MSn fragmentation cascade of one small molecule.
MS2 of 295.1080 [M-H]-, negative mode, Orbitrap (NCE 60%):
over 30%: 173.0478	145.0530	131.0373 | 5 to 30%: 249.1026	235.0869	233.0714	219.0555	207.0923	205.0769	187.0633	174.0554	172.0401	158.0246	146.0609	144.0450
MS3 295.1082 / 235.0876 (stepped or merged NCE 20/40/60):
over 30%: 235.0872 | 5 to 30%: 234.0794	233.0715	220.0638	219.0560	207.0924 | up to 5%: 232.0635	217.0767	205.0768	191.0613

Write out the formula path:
C17H15N2O3-, minus C2H4O2 gives C15H11N2O-
Formula	C17H16N2O3
Name	OXFBD04
Smiles	Cc1noc(C)c1-c1cc(O)cc(C(O)c2cccnc2)c1
